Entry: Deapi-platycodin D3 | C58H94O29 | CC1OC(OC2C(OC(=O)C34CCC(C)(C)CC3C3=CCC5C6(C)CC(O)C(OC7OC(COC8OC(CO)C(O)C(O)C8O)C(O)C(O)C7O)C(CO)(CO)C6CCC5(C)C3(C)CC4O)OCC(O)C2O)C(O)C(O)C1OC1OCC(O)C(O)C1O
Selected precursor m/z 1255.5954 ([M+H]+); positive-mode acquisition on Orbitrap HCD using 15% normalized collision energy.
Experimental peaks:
```text
m/z 111.044, Int. 13
m/z 243.087, Int. 12 <C11H15O6+>
m/z 273.098, Int. 13 <C12H17O7+>
m/z 279.110, Int. 40 <C11H19O8+>
m/z 295.104, Int. 19 <C11H19O9+>
m/z 309.121, Int. 25 <C12H21O9+>
m/z 467.315, Int. 12
m/z 485.329, Int. 59
m/z 503.339, Int. 68
m/z 521.350, Int. 100
m/z 653.392, Int. 22
m/z 667.408, Int. 45
m/z 683.403, Int. 11
m/z 799.450, Int. 12 <C41H67O15+>
```
